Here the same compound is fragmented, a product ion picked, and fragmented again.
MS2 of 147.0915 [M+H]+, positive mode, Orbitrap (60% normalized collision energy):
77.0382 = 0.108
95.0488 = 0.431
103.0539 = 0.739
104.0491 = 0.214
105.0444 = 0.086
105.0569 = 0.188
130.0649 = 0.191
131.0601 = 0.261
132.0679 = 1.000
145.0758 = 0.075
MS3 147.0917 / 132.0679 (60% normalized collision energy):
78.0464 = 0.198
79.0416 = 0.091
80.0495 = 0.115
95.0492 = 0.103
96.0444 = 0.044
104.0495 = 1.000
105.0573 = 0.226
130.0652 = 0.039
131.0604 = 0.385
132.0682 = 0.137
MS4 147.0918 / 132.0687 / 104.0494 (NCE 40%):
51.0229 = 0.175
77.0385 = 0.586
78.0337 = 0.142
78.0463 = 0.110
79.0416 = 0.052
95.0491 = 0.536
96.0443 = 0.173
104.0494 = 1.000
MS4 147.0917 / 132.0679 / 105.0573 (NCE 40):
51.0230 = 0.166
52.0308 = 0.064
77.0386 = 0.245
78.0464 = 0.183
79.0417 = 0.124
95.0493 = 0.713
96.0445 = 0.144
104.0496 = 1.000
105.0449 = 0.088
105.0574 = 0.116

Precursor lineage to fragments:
C9H11N2+, minus CH3 gives C8H8N2+, minus CH2N gives C7H6N+
C9H11N2+, minus CH3 gives C8H8N2+, minus CHN gives C7H7N+
- Candidate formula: C9H10N2
- Proposed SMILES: Nc1ccc2[nH]c(C)cc2c1
- Any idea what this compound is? 5-Amino-2-methylindole
